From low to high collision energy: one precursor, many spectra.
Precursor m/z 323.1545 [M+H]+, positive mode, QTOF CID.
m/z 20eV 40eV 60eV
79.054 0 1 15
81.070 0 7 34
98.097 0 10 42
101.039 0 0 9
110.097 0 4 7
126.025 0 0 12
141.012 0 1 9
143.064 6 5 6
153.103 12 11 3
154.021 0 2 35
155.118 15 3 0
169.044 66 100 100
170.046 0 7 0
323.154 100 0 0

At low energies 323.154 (C15H23N4O2S+) dominates the spectrum; 169.044 (C7H9N2OS+) does so at high energies.
Formula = C15H22N4O2S
Smiles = CCc1nc(NC(=O)N2CC(=O)NC3CCCCC32)sc1C
